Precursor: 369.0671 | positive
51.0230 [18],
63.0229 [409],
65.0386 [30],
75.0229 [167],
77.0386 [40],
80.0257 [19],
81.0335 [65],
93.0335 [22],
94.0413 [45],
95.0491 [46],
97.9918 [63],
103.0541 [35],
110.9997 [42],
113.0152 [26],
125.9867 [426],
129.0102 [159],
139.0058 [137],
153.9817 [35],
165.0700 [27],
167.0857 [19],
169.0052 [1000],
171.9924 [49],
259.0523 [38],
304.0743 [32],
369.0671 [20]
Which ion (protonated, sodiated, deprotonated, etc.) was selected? [M+H]+
Monoisotopic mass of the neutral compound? 368.0598
Formula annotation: C16H17ClN2O4S
What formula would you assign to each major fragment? 169.0052 C8H6ClO2+; 125.9867 C6H3ClO+; 75.0229 C6H3+
Output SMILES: COc1ccc(Cl)cc1C(=O)NCCc1ccc(S(N)(=O)=O)cc1
Which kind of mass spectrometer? Orbitrap ID-X, MSn scans merged into one pseudo-MS2
CE: NCE 20/30/40/60 merged
